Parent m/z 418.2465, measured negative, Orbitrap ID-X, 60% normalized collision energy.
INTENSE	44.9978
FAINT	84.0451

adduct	[M+HCOO]-
formula	C20H31N5O2
precursor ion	C21H32N5O4-
rdbe	8
smiles	CC1CCN(C(=O)N2CC(CNC(=O)C3CC3)C(c3cncn3C)C2)CC1
